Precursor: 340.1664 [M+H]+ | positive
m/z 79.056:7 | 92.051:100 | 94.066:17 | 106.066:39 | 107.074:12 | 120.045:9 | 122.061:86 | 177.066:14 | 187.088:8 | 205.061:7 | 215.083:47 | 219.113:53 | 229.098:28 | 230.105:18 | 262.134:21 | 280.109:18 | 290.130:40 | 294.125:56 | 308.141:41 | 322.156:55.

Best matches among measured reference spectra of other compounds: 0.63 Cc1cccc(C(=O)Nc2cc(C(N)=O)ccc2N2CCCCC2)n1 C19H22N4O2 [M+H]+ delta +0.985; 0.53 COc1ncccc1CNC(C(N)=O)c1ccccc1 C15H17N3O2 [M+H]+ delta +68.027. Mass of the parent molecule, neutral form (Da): 339.1583. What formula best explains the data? C19H21N3O3. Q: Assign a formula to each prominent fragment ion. 322.156 C19H20N3O2+, 308.141 C18H18N3O2+, 294.125 C17H16N3O2+, 290.130 C18H16N3O+, 219.113 C12H15N2O2+, 215.083 C12H11N2O2+, 122.061 C7H8NO+, 92.051 C6H6N+. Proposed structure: COC(=O)c1ccc(N2CCCC2)c(NC(=O)c2cccc(C)n2)c1. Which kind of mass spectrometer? Bruker timsTOF Pro 2. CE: 40 eV. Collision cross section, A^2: 183.9.
